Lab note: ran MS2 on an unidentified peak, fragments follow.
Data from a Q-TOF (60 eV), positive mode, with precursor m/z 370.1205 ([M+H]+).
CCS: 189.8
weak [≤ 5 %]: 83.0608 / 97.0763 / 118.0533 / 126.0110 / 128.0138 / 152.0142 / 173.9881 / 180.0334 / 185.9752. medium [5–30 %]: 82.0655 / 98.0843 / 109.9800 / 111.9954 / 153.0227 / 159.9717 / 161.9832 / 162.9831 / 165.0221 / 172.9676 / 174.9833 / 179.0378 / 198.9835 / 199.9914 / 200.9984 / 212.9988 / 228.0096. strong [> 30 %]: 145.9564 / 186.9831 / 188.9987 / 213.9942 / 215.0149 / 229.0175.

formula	C16H21Cl2N5O
smiles	CC(C)(C)c1nc(CN2CCN(c3ncc(Cl)cc3Cl)CC2)no1
